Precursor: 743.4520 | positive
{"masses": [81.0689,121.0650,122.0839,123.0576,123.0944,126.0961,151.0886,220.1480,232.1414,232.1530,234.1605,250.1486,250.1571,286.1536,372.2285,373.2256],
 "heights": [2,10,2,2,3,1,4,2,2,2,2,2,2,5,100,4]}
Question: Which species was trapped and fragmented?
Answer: [2M+H]+
Question: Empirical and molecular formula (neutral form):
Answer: C21H29N3O3
Question: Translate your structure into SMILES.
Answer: COc1ccc(CN(C(=O)c2ccnc(N(C)C)c2)C(CO)C(C)C)cc1
Question: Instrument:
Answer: Bruker timsTOF Pro 2
Question: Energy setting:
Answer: 60 eV
